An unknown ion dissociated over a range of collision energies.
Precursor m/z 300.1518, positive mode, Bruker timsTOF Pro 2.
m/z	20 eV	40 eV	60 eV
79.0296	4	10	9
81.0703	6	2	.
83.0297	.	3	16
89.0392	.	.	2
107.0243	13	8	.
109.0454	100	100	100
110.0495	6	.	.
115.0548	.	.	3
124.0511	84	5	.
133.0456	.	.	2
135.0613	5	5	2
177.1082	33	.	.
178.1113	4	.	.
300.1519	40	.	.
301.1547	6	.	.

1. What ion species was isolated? [M+H]+
2. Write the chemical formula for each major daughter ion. 177.1082 C12H14F+; 124.0511 C5H6N3O+; 109.0454 C7H6F+; 107.0243 C5H3N2O+
3. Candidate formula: C17H18FN3O
4. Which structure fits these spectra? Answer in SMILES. O=C(NCC1(c2ccc(F)cc2)CCCC1)c1cnccn1
